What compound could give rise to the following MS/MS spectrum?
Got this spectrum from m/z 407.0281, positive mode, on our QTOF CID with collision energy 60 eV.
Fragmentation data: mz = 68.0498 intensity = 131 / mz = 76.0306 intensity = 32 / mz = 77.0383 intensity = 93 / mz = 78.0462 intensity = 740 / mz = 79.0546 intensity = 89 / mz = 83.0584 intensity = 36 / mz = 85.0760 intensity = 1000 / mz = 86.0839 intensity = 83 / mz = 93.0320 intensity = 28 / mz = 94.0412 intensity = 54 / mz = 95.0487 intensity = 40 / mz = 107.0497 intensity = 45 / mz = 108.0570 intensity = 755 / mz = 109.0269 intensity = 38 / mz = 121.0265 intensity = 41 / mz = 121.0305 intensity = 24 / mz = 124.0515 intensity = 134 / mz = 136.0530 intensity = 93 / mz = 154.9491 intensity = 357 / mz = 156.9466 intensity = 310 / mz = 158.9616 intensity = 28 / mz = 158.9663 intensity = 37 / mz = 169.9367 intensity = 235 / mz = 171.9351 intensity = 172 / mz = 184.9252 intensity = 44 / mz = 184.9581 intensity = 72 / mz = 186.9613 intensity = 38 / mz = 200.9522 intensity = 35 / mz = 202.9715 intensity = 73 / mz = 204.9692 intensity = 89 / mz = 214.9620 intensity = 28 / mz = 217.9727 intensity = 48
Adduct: [M+H]+
Diagnostic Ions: 77.0383 = phenyl
Formula: C14H19BrN2O5S
Smiles: COc1cc(S(=O)(=O)N2CCN(C(C)=O)CC2)c(OC)cc1Br
